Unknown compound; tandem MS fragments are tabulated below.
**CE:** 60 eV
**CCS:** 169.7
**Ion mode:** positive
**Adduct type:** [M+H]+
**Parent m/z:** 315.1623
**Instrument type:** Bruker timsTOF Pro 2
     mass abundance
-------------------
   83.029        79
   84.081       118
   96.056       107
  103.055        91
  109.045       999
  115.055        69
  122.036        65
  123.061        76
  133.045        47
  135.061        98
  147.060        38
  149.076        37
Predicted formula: C17H19FN4O. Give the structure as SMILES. CC1(Cc2ccc(F)cc2)CCCN1C(=O)Nc1ccnnc1.
